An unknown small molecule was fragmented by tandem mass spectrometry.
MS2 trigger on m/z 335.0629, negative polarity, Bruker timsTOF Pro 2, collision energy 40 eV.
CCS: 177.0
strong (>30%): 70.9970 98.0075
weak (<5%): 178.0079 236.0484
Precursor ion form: [M-H]-. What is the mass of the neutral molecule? 336.0699. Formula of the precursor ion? C16H16ClN2O2S-. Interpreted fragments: 178.0079 C9H5ClNO-; 98.0075 C4H4NS-. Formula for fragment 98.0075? C4H4NS-. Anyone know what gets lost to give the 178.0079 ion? C7H11NOS. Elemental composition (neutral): C16H17ClN2O2S. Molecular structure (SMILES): Cc1ncsc1C(=O)NC1(c2ccc(Cl)cc2)CCOCC1. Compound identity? N-[4-(4-chlorophenyl)oxan-4-yl]-4-methyl-1,3-thiazole-5-carboxamide.
